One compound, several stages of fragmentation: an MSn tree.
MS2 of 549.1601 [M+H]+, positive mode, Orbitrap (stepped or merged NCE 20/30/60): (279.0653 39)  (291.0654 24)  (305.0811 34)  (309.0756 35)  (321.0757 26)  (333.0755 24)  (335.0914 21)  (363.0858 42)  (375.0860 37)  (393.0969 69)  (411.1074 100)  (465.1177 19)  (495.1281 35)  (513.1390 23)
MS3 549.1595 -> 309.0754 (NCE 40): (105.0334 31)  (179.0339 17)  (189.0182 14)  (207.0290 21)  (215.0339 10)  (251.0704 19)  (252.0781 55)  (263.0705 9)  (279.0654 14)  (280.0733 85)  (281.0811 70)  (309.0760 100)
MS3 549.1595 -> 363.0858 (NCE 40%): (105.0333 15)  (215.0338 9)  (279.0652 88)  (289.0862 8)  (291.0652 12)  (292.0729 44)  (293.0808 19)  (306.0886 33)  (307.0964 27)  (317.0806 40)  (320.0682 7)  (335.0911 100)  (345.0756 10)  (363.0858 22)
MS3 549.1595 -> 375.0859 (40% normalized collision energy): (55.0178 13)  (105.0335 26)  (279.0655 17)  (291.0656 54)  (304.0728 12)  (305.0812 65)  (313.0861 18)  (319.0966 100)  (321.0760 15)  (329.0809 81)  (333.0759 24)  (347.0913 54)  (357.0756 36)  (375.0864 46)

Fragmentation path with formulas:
C26H29O13+ -(C8H16O8)-> C18H13O5+
C26H29O13+ -(C5H14O7)-> C21H15O6+
C26H29O13+ -(C4H14O7)-> C22H15O6+
What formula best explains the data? C26H28O13. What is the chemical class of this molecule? Flavonoids. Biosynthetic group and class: Shikimates and Phenylpropanoids / Flavonoids. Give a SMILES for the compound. O=c1cc(-c2ccccc2)oc2c(C3OC(CO)C(O)C(O)C3O)c(O)c(C3OCC(O)C(O)C3O)c(O)c12. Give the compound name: Chrysin 6-C-arabinoside 8-C-glucoside. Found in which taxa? Scutellaria baicalensis.
